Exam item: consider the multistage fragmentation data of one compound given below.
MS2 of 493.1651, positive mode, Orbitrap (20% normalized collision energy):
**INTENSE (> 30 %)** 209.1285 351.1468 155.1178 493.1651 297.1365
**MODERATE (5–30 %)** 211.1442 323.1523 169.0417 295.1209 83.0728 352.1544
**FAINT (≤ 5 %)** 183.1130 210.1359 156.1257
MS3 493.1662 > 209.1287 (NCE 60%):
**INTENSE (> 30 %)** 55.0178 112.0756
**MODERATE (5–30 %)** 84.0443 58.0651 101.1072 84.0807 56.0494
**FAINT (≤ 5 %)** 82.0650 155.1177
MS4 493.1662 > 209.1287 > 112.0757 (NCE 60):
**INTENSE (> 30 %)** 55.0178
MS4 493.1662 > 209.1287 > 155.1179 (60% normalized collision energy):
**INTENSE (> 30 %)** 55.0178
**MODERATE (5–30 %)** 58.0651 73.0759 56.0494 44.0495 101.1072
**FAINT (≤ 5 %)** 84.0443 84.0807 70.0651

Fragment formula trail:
C25H31Cl2N2O4+ -(C14H14Cl2O2)-> C11H17N2O2+ -(C5H7NO)-> C6H10NO+
C25H31Cl2N2O4+ -(C14H14Cl2O2)-> C11H17N2O2+ -(C3H2O)-> C8H15N2O+
1. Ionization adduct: [M+H]+
2. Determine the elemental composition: C25H30Cl2N2O4
3. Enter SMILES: O=C(C(C)Oc1ccc(Cl)cc1C)N1CCCN(C(=O)C(C)Oc2ccc(Cl)cc2C)CC1
4. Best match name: 1,4-bis[2-(4-chloro-2-methylphenoxy)propanoyl]-1,4-diazepane
